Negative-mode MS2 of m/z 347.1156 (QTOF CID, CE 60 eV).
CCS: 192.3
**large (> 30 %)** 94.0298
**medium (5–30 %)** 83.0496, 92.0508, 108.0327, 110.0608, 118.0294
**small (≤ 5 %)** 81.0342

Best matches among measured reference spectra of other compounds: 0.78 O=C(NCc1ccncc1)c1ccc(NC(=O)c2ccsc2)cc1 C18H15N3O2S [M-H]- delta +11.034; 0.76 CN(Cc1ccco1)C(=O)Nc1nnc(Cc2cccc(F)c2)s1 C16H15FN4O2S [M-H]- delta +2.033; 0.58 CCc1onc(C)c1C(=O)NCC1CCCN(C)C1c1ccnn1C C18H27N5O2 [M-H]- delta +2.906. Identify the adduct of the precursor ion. [M-H]-. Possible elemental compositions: C18H24Cl2F2 (+1.6 ppm), C19H16N4O3 (+1.8 ppm), C15H24O7S (-4.0 ppm), C17H26Cl2O3 (-8.7 ppm), C16H17F5N2O (-9.3 ppm); 87 CHNOPSFCl formulas within 10 ppm. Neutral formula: C19H16N4O3. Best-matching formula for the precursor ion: C19H15N4O3-. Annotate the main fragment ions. 118.0294 C7H4NO-; 110.0608 C6H8NO-; 94.0298 C5H4NO-; 92.0508 C6H6N-; 83.0496 C5H7O-. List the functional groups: nitrile; urea; benzene ring; pyridine; furan. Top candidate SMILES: c1(C#N)cccc(Oc2ccc(NC(=O)N(C)Cc3ccco3)cn2)c1.
